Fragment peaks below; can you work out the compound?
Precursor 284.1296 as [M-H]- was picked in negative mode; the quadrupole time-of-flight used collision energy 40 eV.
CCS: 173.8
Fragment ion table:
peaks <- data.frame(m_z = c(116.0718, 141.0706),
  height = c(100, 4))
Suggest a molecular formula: C17H19NO3. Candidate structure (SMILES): CC(C)C(NC(=O)Cc1cccc2ccccc12)C(=O)O.
